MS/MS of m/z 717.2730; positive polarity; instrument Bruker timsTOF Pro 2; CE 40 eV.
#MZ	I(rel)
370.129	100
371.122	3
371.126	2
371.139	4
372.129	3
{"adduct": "[2M+Na]+", "formula": "C16H21N5O2S"}
